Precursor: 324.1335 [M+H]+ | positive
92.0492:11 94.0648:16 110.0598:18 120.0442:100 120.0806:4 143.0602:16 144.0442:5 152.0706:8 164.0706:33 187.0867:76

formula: C18H17N3O3
precursor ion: C18H18N3O3+
groups: ester, benzene ring, pyridine, pyrimidine
name: 2-(2-methyl-4-oxo-3(4H)-quinazolinyl)ethyl 6-methylnicotinate
smiles: Cc1ccc(C(=O)OCCn2c(C)nc3ccccc3c2=O)cn1
instrument: Orbitrap ID-X
collision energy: 60% (normalized)
